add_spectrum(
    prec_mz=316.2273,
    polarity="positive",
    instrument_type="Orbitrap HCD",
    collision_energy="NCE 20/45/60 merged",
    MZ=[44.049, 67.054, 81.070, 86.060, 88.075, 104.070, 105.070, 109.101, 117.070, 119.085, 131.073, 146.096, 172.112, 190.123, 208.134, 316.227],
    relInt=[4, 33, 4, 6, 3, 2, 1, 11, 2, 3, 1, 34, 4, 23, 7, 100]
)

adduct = [M+H]+
neutral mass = 315.2198
precursor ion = C20H30NO2+
fragments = 208.134 C12H18NO2+, 190.123 C12H16NO+, 172.112 C12H14N+, 146.096 C10H12N+, 109.101 C8H13+, 86.060 C4H8NO+, 67.054 C5H7+, 44.049 C2H6N+
formula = C20H29NO2
rdbe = 7
class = Organoheterocyclic compounds > Tetrahydroisoquinolines
groups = alcohol; tertiary amine; benzene ring
smiles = OC(COCC1CC2CCC1C2)CN1CCc2ccccc2C1
